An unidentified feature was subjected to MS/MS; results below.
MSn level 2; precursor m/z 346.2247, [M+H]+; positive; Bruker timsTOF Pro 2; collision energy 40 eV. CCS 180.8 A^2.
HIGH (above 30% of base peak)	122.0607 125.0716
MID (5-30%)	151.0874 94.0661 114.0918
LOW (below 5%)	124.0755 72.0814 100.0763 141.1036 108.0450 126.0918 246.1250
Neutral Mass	345.2165
Fragments	151.0874 C8H11N2O+; 125.0716 C6H9N2O+; 122.0607 C7H8NO+; 114.0918 C6H12NO+; 94.0661 C6H8N+
Formula	C18H27N5O2
Groups	methoxy, secondary amine, tertiary amine, pyridine, morpholine, pyrazole
Smiles	CCN1CCOC(CNCc2ccc(OC)nc2)C1c1ccnn1C
